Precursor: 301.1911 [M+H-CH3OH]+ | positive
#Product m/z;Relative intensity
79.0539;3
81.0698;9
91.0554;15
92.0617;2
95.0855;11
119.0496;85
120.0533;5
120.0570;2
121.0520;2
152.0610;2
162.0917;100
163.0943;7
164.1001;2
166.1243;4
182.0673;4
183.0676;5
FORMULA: C19H28N2O3
DIAGNOSTIC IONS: 91.0554 = benzyl/tropylium
SMILES: COCc1cccc(C(=O)NCCNC(=O)CC2CCCCC2)c1
INSTRUMENT: Bruker timsTOF Pro 2
COLLISION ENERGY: 40 eV
CCS: 181.7
